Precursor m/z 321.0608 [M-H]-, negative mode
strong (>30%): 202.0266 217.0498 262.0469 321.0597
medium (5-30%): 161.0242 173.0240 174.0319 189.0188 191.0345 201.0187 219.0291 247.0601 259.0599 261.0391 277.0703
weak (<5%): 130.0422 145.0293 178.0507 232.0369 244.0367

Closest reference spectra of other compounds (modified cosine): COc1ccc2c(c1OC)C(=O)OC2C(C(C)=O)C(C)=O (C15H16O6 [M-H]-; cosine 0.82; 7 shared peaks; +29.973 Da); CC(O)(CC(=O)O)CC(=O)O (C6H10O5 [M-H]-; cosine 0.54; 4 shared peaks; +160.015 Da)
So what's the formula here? C15H14O8
Product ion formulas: 262.0469 C13H10O6-; 217.0498 C12H9O4-; 202.0266 C11H6O4-
Please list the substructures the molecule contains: ester; phenol; alcohol; methoxy; benzene ring
Which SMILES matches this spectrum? COC(=O)c1c(O)c(O)cc2oc3c(c(=O)c12)COC(C)(O)C3
Compound: methyl 3,7,8-trihydroxy-3-methyl-10-oxo-1,4-dihydropyrano[4,3-b]chromene-9-carboxylate
Instrument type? Orbitrap ID-X
CE: NCE 20/30/60 merged
